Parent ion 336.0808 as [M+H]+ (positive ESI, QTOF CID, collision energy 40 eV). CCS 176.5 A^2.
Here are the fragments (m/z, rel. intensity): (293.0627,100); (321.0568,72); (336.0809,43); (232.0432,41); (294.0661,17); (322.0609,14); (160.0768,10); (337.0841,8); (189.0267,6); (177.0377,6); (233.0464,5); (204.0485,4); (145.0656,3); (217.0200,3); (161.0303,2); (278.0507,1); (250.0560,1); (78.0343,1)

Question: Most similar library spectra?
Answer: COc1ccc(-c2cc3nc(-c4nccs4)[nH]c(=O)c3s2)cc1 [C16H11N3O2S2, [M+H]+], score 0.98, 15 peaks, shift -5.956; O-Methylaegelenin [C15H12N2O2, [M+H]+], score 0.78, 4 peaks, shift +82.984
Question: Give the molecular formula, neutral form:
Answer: C18H13N3O2S
Question: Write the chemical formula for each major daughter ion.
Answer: 321.0568 C17H11N3O2S+
Question: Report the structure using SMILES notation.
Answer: COc1ccc(-c2cc3[nH]c(-c4ccccn4)nc(=O)c3s2)cc1
